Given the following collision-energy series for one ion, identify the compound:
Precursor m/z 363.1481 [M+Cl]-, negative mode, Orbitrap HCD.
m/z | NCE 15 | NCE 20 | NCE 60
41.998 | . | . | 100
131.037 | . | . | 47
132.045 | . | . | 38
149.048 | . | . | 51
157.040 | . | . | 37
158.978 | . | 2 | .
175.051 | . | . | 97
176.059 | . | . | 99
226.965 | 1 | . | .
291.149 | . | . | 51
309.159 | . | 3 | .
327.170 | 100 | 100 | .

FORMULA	C19H24N2O3
CLASS	Benzoic acids and derivatives
SMILES	CC(CCc1ccccc1)NCC(O)c1ccc(O)c(C(N)=O)c1
NAME	labetalol
